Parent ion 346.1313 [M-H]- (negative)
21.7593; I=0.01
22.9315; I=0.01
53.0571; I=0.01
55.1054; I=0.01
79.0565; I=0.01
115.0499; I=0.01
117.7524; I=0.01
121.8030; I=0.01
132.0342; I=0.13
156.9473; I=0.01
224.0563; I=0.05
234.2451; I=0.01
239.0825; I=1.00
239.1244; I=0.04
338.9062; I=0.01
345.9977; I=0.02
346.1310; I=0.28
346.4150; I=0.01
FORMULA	C19H17N5O2
FRAGMENTS	224.0563 C11H6N5O-
SMILES	c1cc(Oc2ccc(CO)cc2)ccc1Nc1ncnc2c1ncn2C
INSTRUMENT	Bruker timsTOF Pro 2
COLLISION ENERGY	40 eV
CCS	197.1
